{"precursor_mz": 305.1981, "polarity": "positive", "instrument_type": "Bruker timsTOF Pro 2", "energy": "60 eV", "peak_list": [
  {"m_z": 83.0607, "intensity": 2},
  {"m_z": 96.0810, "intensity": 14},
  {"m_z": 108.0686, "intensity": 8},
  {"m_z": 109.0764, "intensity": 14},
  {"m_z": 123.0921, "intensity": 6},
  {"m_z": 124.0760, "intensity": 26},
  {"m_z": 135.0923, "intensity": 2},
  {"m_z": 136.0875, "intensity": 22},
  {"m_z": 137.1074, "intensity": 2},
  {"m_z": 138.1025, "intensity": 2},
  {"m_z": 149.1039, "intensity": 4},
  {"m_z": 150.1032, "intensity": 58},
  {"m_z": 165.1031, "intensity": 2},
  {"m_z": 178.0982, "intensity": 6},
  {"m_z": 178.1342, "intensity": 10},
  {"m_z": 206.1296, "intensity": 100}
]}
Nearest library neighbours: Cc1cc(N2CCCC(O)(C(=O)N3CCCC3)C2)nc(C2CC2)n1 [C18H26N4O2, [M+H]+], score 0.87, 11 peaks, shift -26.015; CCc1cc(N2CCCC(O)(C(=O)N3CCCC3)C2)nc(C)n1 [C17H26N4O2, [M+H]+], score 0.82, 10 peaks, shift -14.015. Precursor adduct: [M+H]+. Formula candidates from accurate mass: C14H29N2O3P (-2.5 ppm), C16H24N4O2 (+3.0 ppm), C15H29ClN2O2 (-3.1 ppm); 13 CHNOPSFCl formulas within 10 ppm. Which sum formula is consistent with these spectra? C16H24N4O2. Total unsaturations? 7. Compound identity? 1-(2,6-dimethylpyrimidin-4-yl)-3-(pyrrolidine-1-carbonyl)piperidin-3-ol. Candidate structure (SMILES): Cc1cc(N2CCCC(O)(C(=O)N3CCCC3)C2)nc(C)n1.
